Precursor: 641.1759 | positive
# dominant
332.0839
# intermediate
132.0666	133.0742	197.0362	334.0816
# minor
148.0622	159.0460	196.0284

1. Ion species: [2M+Na]+
2. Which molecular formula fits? C14H16FN3O2S
3. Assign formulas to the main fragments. 332.0839 C14H16FN3NaO2S+, 133.0742 C6H10N2Na+
4. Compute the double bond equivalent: 8
5. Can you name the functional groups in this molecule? aniline nitrogen; sulfonamide; benzene ring; imidazole; aryl fluoride
6. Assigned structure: S(=O)(=O)(c1cn(C(C)C)cn1)N1CCc2cccc(F)c21
7. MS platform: Bruker timsTOF Pro 2
8. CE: 40 eV
9. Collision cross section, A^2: 244.0
